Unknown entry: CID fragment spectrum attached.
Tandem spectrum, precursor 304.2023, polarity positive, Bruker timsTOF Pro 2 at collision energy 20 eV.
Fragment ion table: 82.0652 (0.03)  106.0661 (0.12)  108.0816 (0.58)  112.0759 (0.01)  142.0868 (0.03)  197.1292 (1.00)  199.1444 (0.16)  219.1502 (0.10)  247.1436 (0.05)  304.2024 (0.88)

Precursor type [M+H]+; M(neutral) = 304.2023 - 1.0073 = 303.1950 Da.
Of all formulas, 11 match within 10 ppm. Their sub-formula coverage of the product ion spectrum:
C10H25N9S -1.1 ppm, 98%
C17H25N3O2 +1.1 ppm, 100%
C10H22FN9O +6.2 ppm, 100%
C15H24F3N3 +9.2 ppm, 93%
Tied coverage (C17H25N3O2 / C10H22FN9O). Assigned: C17H25N3O2 | +1.1 ppm | RDBE 7
Going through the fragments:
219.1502 C13H19N2O+, loss of C4H7NO
199.1444 C10H19N2O2+, loss of C7H7N
197.1292 C10H17N2O2+, loss of C7H9N
108.0816 C7H10N+, loss of C10H16N2O2
106.0661 C7H8N+, loss of C10H18N2O2
Structural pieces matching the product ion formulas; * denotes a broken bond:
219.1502 *C(O)C1CCN(Cc2cccnc2C)CC1
199.1444 *N1CCC(C(O)C(=O)NC2CC2)CC1
197.1292 *N1CCC(C(O)C(=O)NC2CC2)CC1
108.0816 *Cc1cccnc1C
On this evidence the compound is N-cyclopropyl-2-hydroxy-2-{1-[(2-methylpyridin-3-yl)methyl]piperidin-4-yl}acetamide (C17H25N3O2), SMILES C1CN(Cc2cccnc2C)CCC1C(O)C(=O)NC1CC1.
